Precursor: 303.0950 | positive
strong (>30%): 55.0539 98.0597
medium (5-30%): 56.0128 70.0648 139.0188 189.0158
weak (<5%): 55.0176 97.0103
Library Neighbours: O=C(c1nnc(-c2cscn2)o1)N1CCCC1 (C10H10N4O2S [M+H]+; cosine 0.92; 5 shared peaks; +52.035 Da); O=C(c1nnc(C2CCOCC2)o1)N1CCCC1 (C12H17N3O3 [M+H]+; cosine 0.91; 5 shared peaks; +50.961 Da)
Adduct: [M+H]+
Candidate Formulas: C13H13F3N2O3 (-0.3 ppm), C12H24Cl2O2S (+1.0 ppm), C9H19ClN2O7 (-1.2 ppm); 28 CHNOPSFCl formulas within 5 ppm
Formula: C13H13F3N2O3
Precursor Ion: C13H14F3N2O3+
Fragments: 189.0158 C8H4F3O2+; 98.0597 C5H8NO+; 70.0648 C4H8N+; 56.0128 C2H2NO+; 55.0539 C4H7+
Smiles: O=C(NC1(C(F)(F)F)Oc2ccccc2O1)N1CCCC1
Instrument: Orbitrap ID-X
Collision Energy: 60% (normalized)
